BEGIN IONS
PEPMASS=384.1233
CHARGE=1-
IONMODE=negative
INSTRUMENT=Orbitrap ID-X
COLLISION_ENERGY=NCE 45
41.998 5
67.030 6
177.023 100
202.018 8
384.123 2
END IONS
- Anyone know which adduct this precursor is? [M-H]-
- Molecular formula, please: C19H20ClN5O2
- Write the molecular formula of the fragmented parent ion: C19H19ClN5O2-
- Structural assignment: n1(CC2CC(O)C(NC(=O)c3cn[nH]c3-c3ccc(Cl)cc3)C2)ccnc1
